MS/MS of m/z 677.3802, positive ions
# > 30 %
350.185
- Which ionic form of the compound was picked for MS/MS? [2M+Na]+
- Theoretical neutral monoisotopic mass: 327.1947
- What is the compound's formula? C19H25N3O2
- Sum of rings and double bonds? 9
- MS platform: Bruker timsTOF Pro 2
- CE: 20 eV
- CCS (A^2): 265.1
